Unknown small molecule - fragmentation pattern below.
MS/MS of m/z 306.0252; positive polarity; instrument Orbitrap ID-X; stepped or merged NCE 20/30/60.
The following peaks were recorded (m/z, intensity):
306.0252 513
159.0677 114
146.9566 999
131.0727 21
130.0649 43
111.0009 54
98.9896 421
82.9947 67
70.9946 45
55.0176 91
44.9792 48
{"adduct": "[M+H]+", "neutral_mass": "305.0180", "formula": "C14H11NO3S2", "smiles": "Cc1cc(=O)n(S(=O)(=O)c2cccs2)c2ccccc12"}
